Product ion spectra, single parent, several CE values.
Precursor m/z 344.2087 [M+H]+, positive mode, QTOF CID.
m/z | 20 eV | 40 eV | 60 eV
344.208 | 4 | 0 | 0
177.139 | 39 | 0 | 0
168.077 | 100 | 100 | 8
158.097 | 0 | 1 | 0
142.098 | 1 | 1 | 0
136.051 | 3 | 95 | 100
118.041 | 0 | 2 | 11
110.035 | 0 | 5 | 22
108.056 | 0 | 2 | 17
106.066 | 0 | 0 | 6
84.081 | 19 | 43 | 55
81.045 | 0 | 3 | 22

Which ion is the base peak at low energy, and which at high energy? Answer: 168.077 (C7H10N3O2+) and 136.051 (C6H6N3O+), respectively.
Molecular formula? C18H25N5O2
Which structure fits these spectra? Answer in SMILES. COCCn1ccc(NC(=O)N2CCCC(Nc3ccccc3)C2)n1
